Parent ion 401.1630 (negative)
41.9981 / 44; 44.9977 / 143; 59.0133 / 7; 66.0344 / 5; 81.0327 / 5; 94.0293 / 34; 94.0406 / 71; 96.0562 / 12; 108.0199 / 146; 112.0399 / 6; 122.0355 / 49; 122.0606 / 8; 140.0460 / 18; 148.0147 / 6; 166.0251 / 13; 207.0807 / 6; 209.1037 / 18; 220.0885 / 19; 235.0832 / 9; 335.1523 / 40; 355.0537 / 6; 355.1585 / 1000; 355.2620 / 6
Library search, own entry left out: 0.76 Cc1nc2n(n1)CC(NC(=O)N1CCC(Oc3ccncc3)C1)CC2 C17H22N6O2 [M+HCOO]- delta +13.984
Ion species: [M+HCOO]-
Formula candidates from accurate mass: C11H22F6N4O2 (+0.3 ppm), C11H23ClF2N8O (-1.0 ppm), C16H22F2N4O3 (-3.4 ppm), C14H30ClN2O4P (+4.6 ppm); 32 CHNOPSFCl formulas within 5 ppm
Formula: C16H22F2N4O3
Assign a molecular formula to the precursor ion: C17H23F2N4O5-
Peak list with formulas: 355.1585 C16H21F2N4O3-, 108.0199 C4H2N3O-, 94.0406 C4H4N3-
Q: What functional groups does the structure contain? amide, morpholine, pyrazole
Best-matching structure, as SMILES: O=C(Nc1ccn(CC(=O)N2CCOCC2)n1)C1CCC(F)(F)CC1
Which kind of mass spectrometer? Orbitrap ID-X
Which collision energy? merged NCE 15/20/60
